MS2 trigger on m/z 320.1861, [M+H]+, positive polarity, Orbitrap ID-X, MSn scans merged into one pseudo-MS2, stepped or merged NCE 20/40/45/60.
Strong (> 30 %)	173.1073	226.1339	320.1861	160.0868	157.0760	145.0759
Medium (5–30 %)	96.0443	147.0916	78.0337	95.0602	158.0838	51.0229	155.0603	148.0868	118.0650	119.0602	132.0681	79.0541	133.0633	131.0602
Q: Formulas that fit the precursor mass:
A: C11H25N7O2S (-0.7 ppm), C8H23F2N7O4 (+2.7 ppm), C19H21N5 (-2.7 ppm); 10 CHNOPSFCl formulas within 5 ppm
Q: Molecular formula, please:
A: C19H21N5
Q: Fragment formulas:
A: 226.1339 C14H16N3+, 173.1073 C11H13N2+, 160.0868 C9H10N3+
Q: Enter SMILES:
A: Cn1c(N2CCC3CN(c4ccccn4)CC32)nc2ccccc21
